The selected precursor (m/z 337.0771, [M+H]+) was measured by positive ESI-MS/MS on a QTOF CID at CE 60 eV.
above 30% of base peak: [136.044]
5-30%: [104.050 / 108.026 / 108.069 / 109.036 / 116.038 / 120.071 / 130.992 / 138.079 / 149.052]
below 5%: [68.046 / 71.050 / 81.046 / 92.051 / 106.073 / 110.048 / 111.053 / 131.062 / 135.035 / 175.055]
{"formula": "C14H13FN4O3S", "smiles": "N#Cc1ccc(F)c(NS(=O)(=O)c2cnn(C3CCOC3)c2)c1"}
